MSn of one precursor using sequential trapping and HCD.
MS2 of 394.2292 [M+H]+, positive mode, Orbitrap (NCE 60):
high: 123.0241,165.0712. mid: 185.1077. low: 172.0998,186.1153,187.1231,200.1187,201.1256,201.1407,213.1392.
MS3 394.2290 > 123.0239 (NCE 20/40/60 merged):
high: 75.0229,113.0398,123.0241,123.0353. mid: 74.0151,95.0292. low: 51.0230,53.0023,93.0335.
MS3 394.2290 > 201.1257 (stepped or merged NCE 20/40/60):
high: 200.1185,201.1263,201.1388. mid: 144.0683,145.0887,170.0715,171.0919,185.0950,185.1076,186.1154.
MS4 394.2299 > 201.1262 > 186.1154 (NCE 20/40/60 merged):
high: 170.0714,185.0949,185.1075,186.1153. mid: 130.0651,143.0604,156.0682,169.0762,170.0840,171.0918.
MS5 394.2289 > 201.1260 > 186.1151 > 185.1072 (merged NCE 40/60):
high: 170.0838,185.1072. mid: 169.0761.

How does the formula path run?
C24H29FN3O+ -(C17H25N3)-> C7H4FO+
C24H29FN3O+ -(C12H14FO)-> C12H15N3+ -(HN)-> C12H14N2+ -(H)-> C12H13N2+
Question: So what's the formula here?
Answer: C24H28FN3O
Question: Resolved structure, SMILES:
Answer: CN1CCN2c3c(cccc31)C1CN(CCCC(=O)c3ccc(F)cc3)CCC12
Question: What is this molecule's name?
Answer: lumateperone
